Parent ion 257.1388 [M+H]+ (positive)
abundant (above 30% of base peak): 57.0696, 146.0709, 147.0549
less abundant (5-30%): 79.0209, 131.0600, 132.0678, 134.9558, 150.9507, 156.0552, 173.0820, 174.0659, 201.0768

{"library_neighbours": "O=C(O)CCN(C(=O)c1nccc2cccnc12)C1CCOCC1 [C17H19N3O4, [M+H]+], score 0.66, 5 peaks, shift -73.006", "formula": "C14H16N4O", "neutral_losses": "C4H8 (butene) to 201.0768", "diagnostic_ions": "57.0696 = butyl cation", "rdbe": "9", "smiles": "n1cc(-c2cccc3[nH]c(=O)[nH]c23)cn1C(C)(C)C", "instrument": "Orbitrap ID-X", "collision_energy": "NCE 60"}
